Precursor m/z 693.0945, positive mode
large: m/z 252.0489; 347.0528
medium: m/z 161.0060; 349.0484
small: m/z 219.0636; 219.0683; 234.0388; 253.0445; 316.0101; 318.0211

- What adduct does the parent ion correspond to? [2M+H]+
- What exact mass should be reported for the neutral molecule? 346.0446
- From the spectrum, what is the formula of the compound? C16H14N2O3S2
- Write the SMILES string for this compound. CNS(=O)(=O)c1cccc(NC(=O)c2ccc3sccc3c2)c1
- MS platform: Bruker timsTOF Pro 2
- CE: stepped 20/40/60 eV
- Collision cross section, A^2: 249.4
